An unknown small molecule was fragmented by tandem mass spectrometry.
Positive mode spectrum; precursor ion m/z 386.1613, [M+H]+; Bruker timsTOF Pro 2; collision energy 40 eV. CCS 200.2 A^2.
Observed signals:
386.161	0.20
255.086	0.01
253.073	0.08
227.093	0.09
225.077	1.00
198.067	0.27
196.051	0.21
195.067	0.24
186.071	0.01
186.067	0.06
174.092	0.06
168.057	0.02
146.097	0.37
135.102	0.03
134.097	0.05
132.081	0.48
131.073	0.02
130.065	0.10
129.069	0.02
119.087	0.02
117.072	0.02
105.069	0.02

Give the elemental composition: C22H19N5O2. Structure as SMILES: O=C(Cn1cnc2c(cnn2-c2ccccc2)c1=O)N1CCc2ccccc2C1.
